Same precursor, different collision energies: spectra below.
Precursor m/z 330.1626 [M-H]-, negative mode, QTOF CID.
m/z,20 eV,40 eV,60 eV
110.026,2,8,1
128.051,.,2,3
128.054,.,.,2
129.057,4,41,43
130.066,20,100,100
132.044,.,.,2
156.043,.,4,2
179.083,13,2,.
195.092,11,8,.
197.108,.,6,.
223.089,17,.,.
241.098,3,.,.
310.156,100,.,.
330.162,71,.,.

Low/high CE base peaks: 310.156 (C18H20N3O2-) / 130.066 (C9H8N-).
Which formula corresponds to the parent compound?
C18H22FN3O2
Propose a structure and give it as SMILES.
O=C(C1CC(F)CN1Cc1cccc2cc[nH]c12)N1CCOCC1
Assigned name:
7-{[(2S,4R)-4-fluoro-2-(morpholine-4-carbonyl)pyrrolidin-1-yl]methyl}-1H-indole
